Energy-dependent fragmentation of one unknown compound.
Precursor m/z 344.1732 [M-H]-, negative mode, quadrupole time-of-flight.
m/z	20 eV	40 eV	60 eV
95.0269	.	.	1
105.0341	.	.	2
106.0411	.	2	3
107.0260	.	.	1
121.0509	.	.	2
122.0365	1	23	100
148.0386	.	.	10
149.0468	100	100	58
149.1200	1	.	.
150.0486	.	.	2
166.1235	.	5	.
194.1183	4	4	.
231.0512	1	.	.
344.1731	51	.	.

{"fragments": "149.0468 C6H5N4O-", "formula": "C17H23N5O3", "smiles": "N(C(=O)CCC(=O)NC1CCCCCC1)c1ccc2[nH]c(=O)[nH]c2n1"}
